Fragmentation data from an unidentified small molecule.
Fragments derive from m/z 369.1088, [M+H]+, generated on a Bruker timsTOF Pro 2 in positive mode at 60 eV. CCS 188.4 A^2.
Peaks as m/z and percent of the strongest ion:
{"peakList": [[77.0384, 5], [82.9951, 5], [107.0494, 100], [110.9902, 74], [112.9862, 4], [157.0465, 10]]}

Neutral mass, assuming [M+H]+: 369.1088 - 1.0073 = 368.1015 Da.
Accurate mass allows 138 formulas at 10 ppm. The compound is C17H18F2N2O3S (+2.5 ppm, 9 rings plus double bonds).
Breaking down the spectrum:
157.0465 C8H7F2O+, loss of C9H12N2O2S
110.9902 C5H3OS+, loss of C12H16F2N2O2
107.0494 C7H7O+, loss of C10H12F2N2O2S; hydroxybenzyl
82.9951 C4H3S+, loss of C13H16F2N2O3
77.0384 C6H5+, loss of C11H14F2N2O3S; phenyl
Candidate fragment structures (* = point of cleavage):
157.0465 *Cc1ccc(OC(F)F)cc1
110.9902 *C(=O)c1ccsc1
107.0494 *Cc1ccc(O*)cc1
82.9951 *c1ccsc1
Spectrum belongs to N-{[4-(difluoromethoxy)phenyl]methyl}-N-methyl-3-[(thiophen-3-yl)formamido]propanamide (C17H18F2N2O3S); structure given as CN(Cc1ccc(OC(F)F)cc1)C(=O)CCNC(=O)c1ccsc1.
